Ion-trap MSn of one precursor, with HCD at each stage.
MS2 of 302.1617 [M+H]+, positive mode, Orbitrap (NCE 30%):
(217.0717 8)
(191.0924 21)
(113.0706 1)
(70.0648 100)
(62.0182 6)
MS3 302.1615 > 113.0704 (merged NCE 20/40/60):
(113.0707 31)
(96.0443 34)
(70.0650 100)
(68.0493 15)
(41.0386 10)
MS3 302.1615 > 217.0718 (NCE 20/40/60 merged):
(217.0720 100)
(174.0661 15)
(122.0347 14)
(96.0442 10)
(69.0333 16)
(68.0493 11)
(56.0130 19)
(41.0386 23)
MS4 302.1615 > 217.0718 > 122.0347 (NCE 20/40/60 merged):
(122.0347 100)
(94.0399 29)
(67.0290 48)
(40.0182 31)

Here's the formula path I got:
C15H20N5O2+ -(C10H11N3O)-> C5H9N2O+
C15H20N5O2+ -(C5H11N)-> C10H9N4O2+ -(C5H5NO)-> C5H4N3O+
formula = C15H19N5O2
smiles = N#Cc1nccnc1OC1CCN(C(=O)NC2CCCC2)C1
